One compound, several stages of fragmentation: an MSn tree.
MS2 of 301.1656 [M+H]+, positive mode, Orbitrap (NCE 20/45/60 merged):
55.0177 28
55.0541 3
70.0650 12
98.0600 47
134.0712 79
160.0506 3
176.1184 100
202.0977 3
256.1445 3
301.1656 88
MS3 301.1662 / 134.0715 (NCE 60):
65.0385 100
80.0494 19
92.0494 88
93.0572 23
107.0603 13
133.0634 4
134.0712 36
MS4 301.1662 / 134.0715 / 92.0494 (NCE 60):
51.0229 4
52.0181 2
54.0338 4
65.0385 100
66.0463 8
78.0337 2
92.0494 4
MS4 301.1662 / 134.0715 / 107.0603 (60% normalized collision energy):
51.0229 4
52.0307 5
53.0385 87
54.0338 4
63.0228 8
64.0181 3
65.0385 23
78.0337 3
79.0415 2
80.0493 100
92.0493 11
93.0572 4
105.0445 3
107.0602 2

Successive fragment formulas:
C16H21N4O2+, minus C9H13NO2 gives C7H8N3+, minus CH2N2 gives C6H6N+
C16H21N4O2+, minus C9H13NO2 gives C7H8N3+, minus CHN gives C6H7N2+
{"formula": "C16H20N4O2", "smiles": "CCCn1c(NC(=O)C2CCCC(=O)N2)nc2ccccc21"}
